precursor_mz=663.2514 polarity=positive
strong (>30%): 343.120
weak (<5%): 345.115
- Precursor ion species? [2M+Na]+
- MolecularFormula: C15H20N4O2S
- Which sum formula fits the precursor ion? C30H40N8NaO4S2+
- Give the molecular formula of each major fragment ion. 343.120 C15H20N4NaO2S+
- Instrument: Bruker timsTOF Pro 2
- CE: 20 eV
- CCS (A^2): 246.9
